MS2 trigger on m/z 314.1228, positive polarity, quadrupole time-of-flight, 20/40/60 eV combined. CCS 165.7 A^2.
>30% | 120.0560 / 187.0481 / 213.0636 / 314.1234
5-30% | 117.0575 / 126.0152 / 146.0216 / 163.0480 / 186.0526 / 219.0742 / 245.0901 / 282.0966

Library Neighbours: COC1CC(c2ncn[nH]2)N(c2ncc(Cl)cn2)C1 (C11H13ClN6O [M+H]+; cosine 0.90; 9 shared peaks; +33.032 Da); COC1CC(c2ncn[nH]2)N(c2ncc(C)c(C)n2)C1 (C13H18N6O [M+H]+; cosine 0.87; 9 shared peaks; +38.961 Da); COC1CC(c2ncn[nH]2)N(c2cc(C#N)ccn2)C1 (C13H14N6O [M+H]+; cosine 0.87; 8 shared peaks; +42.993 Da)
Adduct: [M+H]+
Formula: C13H14F3N5O
Rdbe: 8
Name: 2-[(2S,4R)-4-methoxy-2-(1H-1,2,4-triazol-5-yl)pyrrolidin-1-yl]-5-(trifluoromethyl)pyridine
Smiles: C1(OC)CC(c2ncn[nH]2)N(c2ccc(C(F)(F)F)cn2)C1
